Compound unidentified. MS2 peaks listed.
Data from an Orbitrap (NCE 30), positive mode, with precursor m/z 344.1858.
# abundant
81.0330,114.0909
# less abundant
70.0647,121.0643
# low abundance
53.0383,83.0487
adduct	[M+H]+
formula	C20H25NO4
groups	amide, methoxy, benzene ring, furan
smiles	COc1ccc(CCC(=O)N(Cc2ccco2)C2CCOCC2)cc1
